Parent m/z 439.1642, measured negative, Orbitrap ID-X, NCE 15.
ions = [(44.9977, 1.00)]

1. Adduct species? [M+HCOO]-
2. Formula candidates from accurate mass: C20H27ClN2O4 (+0.2 ppm), C15H27ClF4N2O3 (+3.5 ppm), C16H20F2N8O2 (-4.4 ppm); 55 CHNOPSFCl formulas within 5 ppm
3. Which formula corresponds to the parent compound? C20H27ClN2O4
4. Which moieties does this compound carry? amide, alcohol, benzene ring, piperidine, morpholine, aryl chloride
5. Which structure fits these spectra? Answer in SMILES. CCC(O)(C(=O)N1CCC(C(=O)N2CCOCC2)CC1)c1cccc(Cl)c1
